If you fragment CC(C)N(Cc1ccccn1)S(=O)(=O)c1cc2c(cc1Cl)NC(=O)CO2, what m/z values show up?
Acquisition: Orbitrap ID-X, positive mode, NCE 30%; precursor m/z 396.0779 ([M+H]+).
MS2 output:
mz 93.0572 intens 2 <C6H7N+>
mz 107.0603 intens 6 <C6H7N2+>
mz 109.0759 intens 4 <C6H9N2+>
mz 110.0600 intens 16
mz 171.0223 intens 100 <C6H7N2O2S+>
mz 213.0693 intens 2 <C9H13N2O2S+>
mz 354.0304 intens 42 <C14H13ClN3O4S+>
mz 396.0771 intens 2 <C17H19ClN3O4S+>
